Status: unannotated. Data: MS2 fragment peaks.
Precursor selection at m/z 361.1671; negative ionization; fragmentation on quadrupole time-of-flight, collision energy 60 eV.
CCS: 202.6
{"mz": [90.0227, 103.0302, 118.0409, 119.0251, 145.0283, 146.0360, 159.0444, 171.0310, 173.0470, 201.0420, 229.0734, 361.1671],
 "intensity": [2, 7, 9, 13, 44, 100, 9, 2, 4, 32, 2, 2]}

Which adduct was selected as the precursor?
[M-H]-
Exact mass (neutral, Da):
362.1743
Best-matching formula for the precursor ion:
C21H21N4O2-
Major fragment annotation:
201.0420 C9H5N4O2-, 146.0360 C7H4N3O-, 118.0409 C6H4N3-
Determine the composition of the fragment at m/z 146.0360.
C7H4N3O-
Fragment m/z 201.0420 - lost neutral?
C12H16
Assigned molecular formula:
C21H22N4O2
Rings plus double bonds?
13
List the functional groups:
amide, benzene ring, pyridine, pyrimidine
Tentative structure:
O=C(NCC1CCC(c2ccccc2)CC1)c1cc2c(=O)[nH]cnc2cn1
